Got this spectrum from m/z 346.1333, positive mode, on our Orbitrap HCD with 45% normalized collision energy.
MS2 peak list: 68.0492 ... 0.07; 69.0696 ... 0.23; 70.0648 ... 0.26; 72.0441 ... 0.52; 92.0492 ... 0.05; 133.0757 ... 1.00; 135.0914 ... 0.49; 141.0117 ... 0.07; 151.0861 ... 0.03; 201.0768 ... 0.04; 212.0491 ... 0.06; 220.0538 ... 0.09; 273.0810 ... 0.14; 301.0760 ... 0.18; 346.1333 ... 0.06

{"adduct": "[M+H]+", "formula": "C16H19N5O2S", "smiles": "Cc1cc(C(=O)Nc2nc(C)c(C(=O)N(C)C)s2)nc(C2CC2)n1"}
